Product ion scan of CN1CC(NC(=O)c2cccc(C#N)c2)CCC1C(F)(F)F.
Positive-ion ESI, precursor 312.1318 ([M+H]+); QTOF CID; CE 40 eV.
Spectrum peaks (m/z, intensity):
mz,I %,Annotation
166.084,100,C7H11F3N+
138.053,6,C5H7F3N+
112.037,3,C3H5F3N+
97.089,3,C6H11N+
130.029,3,C8H4NO+
